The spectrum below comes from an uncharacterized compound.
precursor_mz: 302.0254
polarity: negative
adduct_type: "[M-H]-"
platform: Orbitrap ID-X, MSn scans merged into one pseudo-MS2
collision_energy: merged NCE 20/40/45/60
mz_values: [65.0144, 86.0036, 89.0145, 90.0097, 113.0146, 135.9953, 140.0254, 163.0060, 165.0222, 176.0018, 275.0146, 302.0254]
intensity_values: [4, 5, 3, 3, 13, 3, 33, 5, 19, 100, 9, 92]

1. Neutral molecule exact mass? 303.0330
2. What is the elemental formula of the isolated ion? C15H10Cl2N3-
3. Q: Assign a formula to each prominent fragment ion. 176.0018 C8H3ClN3-; 165.0222 C8H6ClN2-; 163.0060 C8H4ClN2-; 140.0254 C8H2N3-
4. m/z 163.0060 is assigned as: C8H4ClN2-
5. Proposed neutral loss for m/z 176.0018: C7H7Cl
6. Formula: C15H11Cl2N3
7. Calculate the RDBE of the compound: 11
8. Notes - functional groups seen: benzene ring, pyrimidine, aryl chloride
9. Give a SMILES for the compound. Clc1ccc(CNc2ncnc3ccc(Cl)cc23)cc1
